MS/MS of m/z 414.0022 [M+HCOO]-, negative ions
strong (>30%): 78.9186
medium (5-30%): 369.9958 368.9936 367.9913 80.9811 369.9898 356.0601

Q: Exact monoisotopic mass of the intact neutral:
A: 369.0034
Q: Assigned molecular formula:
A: C15H16BrNO3S
Q: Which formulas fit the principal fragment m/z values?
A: 80.9811 C4HS-; 78.9186 Br-
Q: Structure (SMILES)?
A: O(CC)c1ccc(CNC(=O)c2csc(Br)c2)cc1OC
Q: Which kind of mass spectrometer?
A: Bruker timsTOF Pro 2
Q: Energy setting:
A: stepped 20/40/60 eV
Q: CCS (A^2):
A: 191.4
